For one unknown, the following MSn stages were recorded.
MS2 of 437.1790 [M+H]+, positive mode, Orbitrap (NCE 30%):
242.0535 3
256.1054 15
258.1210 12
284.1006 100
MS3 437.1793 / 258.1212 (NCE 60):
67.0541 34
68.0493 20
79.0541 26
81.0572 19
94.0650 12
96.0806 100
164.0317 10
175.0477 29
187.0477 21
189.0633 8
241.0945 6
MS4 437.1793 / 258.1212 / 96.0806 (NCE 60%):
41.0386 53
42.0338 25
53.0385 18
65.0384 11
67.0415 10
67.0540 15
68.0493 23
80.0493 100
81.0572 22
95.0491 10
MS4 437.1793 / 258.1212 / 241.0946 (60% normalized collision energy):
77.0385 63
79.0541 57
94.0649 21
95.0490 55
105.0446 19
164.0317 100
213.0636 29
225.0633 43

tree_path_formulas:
C21H24F3N4O3+, minus C9H9NO3 gives C12H15F3N3+, minus C6H5F3N2 gives C6H10N+
C21H24F3N4O3+, minus C9H9NO3 gives C12H15F3N3+, minus H3N gives C12H12F3N2+
Question: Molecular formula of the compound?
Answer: C21H23F3N4O3
Question: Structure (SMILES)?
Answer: COc1cccc(NC(=O)N2CCC3CN(c4ccc(C(F)(F)F)cn4)CC32)c1OC
Question: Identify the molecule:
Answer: N-(2,3-dimethoxyphenyl)-5-[5-(trifluoromethyl)pyridin-2-yl]-octahydropyrrolo[3,4-b]pyrrole-1-carboxamide
